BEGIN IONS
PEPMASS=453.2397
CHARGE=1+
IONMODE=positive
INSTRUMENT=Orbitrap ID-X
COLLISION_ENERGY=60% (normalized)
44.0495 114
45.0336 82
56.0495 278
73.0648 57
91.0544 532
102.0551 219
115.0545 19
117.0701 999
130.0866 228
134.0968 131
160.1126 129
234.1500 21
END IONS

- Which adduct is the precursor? [M+H]+
- Anyone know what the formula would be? C26H32N2O5
- Write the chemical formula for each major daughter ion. 117.0701 C9H9+, 91.0544 C7H7+, 56.0495 C3H6N+
- Resolved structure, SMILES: CCOC(=O)C(CCc1ccccc1)NC(C)C(=O)N(CC(=O)O)C1Cc2ccccc2C1
- What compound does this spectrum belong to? Delapril
